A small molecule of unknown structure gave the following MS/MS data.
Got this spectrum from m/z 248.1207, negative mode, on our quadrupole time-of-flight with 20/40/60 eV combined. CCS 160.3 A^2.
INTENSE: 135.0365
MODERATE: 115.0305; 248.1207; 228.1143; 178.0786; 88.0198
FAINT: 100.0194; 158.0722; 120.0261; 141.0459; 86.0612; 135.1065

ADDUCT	[M-H]-
FORMULA	C13H16FN3O
RDBE	7
SMILES	C(#N)c1ccc(NCCNC(=O)C(C)C)c(F)c1
